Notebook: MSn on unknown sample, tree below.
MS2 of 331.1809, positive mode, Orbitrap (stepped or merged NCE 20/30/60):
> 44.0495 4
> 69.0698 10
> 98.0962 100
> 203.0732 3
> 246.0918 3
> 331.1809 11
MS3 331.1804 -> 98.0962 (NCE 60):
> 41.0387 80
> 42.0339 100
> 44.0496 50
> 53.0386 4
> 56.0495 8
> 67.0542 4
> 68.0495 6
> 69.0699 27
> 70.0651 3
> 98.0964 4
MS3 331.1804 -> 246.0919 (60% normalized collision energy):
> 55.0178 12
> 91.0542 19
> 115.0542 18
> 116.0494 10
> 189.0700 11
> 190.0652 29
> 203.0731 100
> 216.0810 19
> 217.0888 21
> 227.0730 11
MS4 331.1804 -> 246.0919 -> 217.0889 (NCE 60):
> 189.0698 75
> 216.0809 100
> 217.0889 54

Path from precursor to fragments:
C22H23N2O+ -(C16H11NO)-> C6H12N+
C22H23N2O+ -(C5H11N)-> C17H12NO+ -(CHO)-> C16H11N+
Ionized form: [M+H]+
Formula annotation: C22H22N2O
Predicted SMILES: CC1CCCN1CCc1cc2cc(-c3ccc(C#N)cc3)ccc2o1
